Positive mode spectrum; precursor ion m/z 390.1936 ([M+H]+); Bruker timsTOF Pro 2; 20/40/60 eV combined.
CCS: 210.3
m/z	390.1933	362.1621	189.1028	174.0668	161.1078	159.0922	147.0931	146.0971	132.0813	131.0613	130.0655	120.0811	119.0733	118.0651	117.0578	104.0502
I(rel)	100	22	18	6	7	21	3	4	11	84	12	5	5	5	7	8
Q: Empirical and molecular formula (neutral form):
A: C22H23N5O2
Q: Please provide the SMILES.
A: O=C(c1nc(C2(c3ccncc3)CCC2)no1)N1CCN(c2ccccc2)CC1
